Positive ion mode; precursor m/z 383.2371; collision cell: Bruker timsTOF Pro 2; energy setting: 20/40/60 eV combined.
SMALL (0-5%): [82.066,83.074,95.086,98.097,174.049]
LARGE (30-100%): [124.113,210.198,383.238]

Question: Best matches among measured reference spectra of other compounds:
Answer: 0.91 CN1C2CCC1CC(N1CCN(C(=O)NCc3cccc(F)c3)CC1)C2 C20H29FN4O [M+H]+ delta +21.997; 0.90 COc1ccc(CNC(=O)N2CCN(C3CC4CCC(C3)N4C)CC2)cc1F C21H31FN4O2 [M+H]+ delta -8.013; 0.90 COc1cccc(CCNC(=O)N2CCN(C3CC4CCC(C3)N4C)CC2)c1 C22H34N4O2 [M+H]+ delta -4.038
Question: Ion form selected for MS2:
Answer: [M+H]+
Question: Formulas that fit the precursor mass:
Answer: C28H30O (+0.4 ppm), C18H28F2N6O (+1.5 ppm), C12H31ClN10O2 (-5.7 ppm), C20H31FN2O4 (+7.9 ppm); 45 CHNOPSFCl formulas within 10 ppm
Question: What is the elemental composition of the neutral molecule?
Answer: C18H28F2N6O
Question: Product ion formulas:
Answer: 210.198 C12H24N3+, 174.049 C6H6F2N3O+, 124.113 C8H14N+, 98.097 C6H12N+
Question: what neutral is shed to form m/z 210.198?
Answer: C6H5F2N3O
Question: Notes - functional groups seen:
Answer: tertiary amine; urea; piperidine; piperazine; pyrrolidine; pyrazole
Question: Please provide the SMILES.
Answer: CN1C2CCC1CC(N1CCN(C(=O)Nc3ccn(CC(F)F)n3)CC1)C2
Question: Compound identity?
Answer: N-[1-(2,2-difluoroethyl)-1H-pyrazol-3-yl]-4-{8-methyl-8-azabicyclo[3.2.1]octan-3-yl}piperazine-1-carboxamide
